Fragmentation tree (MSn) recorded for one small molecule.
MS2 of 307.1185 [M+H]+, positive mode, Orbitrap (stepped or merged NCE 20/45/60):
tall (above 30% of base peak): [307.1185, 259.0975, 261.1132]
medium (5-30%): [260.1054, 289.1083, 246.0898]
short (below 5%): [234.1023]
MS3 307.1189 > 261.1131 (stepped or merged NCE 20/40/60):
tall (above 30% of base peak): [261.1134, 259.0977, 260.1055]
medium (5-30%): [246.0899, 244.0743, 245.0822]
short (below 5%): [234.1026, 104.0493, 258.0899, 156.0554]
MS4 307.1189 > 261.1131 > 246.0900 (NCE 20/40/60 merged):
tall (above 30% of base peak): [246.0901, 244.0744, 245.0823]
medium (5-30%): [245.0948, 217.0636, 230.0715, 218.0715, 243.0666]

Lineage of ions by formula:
C17H15N4O2+ -(CH2O2)-> C16H13N4+ -(CH3)-> C15H10N4+
1. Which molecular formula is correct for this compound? C17H14N4O2
2. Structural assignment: Cc1ccc(C(=O)O)cc1Nc1nccc(-c2cccnc2)n1
